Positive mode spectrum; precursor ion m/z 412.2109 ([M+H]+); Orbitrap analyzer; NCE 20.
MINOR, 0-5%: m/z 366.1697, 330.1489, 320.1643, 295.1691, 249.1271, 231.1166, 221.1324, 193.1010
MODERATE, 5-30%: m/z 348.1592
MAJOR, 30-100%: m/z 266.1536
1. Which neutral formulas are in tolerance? C24H29NO5 (-2.3 ppm), C15H31FN5O5P (-2.6 ppm), C15H31F2N7S2 (-3.5 ppm); 41 CHNOPSFCl formulas within 5 ppm
2. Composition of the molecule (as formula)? C24H29NO5
3. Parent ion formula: C24H30NO5+
4. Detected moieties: carboxylic acid, ester, amide, benzene ring
5. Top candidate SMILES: CCOC(=O)C(C)CC(Cc1ccc(-c2ccccc2)cc1)NC(=O)CCC(=O)O
6. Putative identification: Sacubitril
